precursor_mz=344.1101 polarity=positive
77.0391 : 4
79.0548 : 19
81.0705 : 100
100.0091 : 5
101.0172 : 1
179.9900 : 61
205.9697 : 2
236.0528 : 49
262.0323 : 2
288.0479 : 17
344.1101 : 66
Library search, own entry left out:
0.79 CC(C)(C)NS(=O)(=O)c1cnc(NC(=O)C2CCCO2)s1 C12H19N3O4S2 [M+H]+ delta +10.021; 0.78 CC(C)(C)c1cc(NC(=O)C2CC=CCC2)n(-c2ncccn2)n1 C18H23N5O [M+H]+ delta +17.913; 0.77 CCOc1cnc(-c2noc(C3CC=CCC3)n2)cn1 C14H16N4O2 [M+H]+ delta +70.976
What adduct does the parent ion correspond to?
[M+H]+
Exact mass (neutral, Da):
343.1024
Formulas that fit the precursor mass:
C14H18F5NOS (-0.3 ppm), C16H16F3NO4 (-0.9 ppm), C14H21N3O3S2 (+1.1 ppm), C9H22ClN7OS2 (+3.6 ppm), C10H23ClN5O2PS (+8.6 ppm); 71 CHNOPSFCl formulas within 10 ppm
Identify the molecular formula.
C14H21N3O3S2
Fragment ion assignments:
236.0528 C7H14N3O2S2+; 81.0705 C6H9+; 79.0548 C6H7+
Deduced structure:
CC(C)(C)NS(=O)(=O)c1cnc(NC(=O)C2(C)C=CCC2)s1
Identity:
N-[5-(tert-butylsulfamoyl)-1,3-thiazol-2-yl]-1-methylcyclopent-2-ene-1-carboxamide
MS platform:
Bruker timsTOF Pro 2
Collision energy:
stepped 20/40/60 eV
CCS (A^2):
185.2
